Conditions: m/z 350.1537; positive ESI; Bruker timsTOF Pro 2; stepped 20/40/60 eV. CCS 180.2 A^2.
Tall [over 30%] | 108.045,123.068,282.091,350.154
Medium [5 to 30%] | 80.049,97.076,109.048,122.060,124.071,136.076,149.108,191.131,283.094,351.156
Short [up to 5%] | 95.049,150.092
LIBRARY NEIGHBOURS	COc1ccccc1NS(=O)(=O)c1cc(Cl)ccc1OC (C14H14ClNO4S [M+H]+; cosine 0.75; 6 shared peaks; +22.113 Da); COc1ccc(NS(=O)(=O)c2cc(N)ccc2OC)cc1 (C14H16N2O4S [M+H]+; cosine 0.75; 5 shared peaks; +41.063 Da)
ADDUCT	[M+H]+
NEUTRAL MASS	349.1460
FORMULA	C17H23N3O3S
FRAGMENTS	282.091 C12H16N3O3S+, 123.068 C7H9NO+, 122.060 C7H8NO+
SMILES	COc1ccc(N(C(C)C2CC2)S(=O)(=O)c2cn(C)c(C)n2)cc1
